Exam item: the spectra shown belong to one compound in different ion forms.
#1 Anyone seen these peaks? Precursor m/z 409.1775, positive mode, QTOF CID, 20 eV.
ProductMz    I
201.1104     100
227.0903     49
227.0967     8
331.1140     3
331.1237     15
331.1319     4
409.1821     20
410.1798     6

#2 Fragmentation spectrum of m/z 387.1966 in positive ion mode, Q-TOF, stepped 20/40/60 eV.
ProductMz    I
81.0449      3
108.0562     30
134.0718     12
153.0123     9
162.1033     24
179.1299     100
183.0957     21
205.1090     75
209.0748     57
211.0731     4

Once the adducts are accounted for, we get 386.1883 from 409.1775 as [M+Na]+, 386.1893 from 387.1966 as [M+H]+.
Question: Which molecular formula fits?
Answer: C19H26N6OS
Question: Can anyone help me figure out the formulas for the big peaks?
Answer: from the [M+Na]+ precursor, 227.0903 C10H12N4NaO+; 201.1104 C9H14N4Na+
Question: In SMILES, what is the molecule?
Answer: C1Cc2nc(NC(=O)NC3CCN(c4cccnn4)CC3)sc2CC1CC
